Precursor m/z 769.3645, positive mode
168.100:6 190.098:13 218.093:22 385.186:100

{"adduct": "[2M+H]+", "formula": "C18H23F3N4O2", "smiles": "n1c(C)oc(N2CCC(C(=O)N3CCC(C(F)(F)F)C3(C)C)CC2)c1C#N", "instrument": "Bruker timsTOF Pro 2", "collision_energy": "stepped 20/40/60 eV", "ccs": "275.7"}
